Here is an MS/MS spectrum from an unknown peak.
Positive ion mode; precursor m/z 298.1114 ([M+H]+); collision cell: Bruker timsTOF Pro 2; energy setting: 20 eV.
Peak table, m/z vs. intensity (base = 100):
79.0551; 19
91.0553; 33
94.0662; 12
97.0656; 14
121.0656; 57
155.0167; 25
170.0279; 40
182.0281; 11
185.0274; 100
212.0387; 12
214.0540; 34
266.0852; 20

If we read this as [M+H]+, the neutral should be 298.1114 - 1.0073 = 297.1041 Da.
Mass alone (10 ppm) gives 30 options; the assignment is C14H19NO4S, error +2.2 ppm, RDBE 6.
Peak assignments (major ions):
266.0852 C13H16NO3S+, loss of methanol (CH4O)
214.0540 C9H12NO3S+, loss of C5H8O
185.0274 C8H9O3S+, loss of C6H11NO
170.0279 C7H8NO2S+, loss of C7H12O2
155.0167 C7H7O2S+, loss of C7H13NO2
121.0656 C8H9O+, loss of C6H11NO3S
91.0553 C7H7+, loss of C7H13NO4S; benzyl/tropylium
Output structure N1(S(=O)(=O)c2cccc(COC)c2)CC2C(CO)C2C1, formula C14H19NO4S.
